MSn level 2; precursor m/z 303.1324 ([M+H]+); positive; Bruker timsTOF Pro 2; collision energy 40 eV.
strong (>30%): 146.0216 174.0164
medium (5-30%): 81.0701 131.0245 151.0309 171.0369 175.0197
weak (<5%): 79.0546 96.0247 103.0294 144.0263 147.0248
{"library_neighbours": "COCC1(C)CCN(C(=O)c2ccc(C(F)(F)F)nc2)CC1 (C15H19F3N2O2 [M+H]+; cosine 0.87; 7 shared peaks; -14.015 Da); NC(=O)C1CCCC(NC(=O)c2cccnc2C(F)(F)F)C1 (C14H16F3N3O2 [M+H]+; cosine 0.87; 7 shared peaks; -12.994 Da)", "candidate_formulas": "C11H19ClN6O2 (-2.2 ppm), C14H17F3N2O2 (+3.0 ppm), C12H14N8O2 (+3.8 ppm), C8H19FN4O7 (+4.5 ppm), C9H18ClF3N6 (+5.8 ppm); 38 CHNOPSFCl formulas within 10 ppm", "formula": "C14H17F3N2O2", "groups": "amide, methoxy, pyridine, trifluoromethyl", "smiles": "COC1CCCC(NC(=O)c2cccnc2C(F)(F)F)C1"}
